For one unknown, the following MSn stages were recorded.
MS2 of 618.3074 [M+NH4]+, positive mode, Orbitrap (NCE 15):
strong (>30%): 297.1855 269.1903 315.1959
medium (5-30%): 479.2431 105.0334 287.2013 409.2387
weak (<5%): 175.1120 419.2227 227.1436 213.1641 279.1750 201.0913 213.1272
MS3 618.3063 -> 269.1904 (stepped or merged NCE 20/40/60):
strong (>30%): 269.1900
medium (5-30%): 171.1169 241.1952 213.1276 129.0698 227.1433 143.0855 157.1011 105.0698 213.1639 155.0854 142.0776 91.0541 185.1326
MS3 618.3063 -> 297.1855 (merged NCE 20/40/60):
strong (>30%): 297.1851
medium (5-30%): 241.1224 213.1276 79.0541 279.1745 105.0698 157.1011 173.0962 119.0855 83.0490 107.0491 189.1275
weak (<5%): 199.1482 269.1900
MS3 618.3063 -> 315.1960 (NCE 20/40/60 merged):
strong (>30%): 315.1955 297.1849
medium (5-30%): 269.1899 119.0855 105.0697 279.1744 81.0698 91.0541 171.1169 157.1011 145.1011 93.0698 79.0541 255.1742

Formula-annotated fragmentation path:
C36H44NO8+ -(C16H19NO6)-> C20H25O2+
C36H44NO8+ -(C16H17NO5)-> C20H27O3+
FORMULA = C36H40O8
CLASS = Lipids and lipid-like molecules > Prenol lipids > Diterpenoids
SMILES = CC(=O)OC12CC(C)C(OC(=O)c3ccccc3)C1C=C(C)C(OC(=O)c1ccccc1)CC(=O)C(C)(C)C=CC(C)C2=O
